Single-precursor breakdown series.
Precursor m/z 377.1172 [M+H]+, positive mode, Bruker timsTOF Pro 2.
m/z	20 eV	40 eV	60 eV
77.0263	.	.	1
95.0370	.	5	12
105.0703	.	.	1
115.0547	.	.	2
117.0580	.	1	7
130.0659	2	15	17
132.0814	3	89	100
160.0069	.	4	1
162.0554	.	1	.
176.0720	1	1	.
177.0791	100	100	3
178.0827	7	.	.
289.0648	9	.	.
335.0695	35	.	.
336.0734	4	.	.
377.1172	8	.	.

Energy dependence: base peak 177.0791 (C10H11NO2+) at low CE -> 132.0814 (C9H10N+) at high CE.
Which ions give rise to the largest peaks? 335.0695 C15H15N2O5S+; 177.0791 C10H11NO2+; 132.0814 C9H10N+; 130.0659 C9H8N+; 95.0370 C5H5NO+
Predicted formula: C18H20N2O5S
Connectivity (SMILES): CC(C)Oc1ccc(S(=O)(=O)N2CCC(C(=O)O)c3ccccc32)cn1
Exam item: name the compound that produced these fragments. 1-{[6-(propan-2-yloxy)pyridin-3-yl]sulfonyl}-1,2,3,4-tetrahydroquinoline-4-carboxylic acid
